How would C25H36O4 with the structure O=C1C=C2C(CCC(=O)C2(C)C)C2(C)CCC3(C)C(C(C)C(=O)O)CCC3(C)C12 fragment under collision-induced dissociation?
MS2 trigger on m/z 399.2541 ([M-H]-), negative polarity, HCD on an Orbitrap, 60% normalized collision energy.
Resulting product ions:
{"m_z": [163.1127, 313.2522, 325.2147], "int": [612, 1000, 808]}
